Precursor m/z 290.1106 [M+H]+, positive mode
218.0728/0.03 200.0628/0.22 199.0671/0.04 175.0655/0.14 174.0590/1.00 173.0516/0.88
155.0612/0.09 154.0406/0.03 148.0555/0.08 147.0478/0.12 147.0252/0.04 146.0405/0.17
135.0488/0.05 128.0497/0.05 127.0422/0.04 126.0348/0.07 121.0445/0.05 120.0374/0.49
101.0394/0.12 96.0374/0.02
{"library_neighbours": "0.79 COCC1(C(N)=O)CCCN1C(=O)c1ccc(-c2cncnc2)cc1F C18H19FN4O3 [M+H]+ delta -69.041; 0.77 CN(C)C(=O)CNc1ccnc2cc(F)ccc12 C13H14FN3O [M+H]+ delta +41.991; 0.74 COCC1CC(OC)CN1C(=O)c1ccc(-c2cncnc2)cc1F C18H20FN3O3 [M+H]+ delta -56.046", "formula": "C15H13F2N3O", "fragments": "174.0590 C10H7FN2+; 101.0394 C5H6FO+", "smiles": "O=C(NCC1(F)CC1)c1ccc(-c2cncnc2)cc1F", "instrument": "Bruker timsTOF Pro 2", "collision_energy": "60 eV", "ccs": "178.2"}
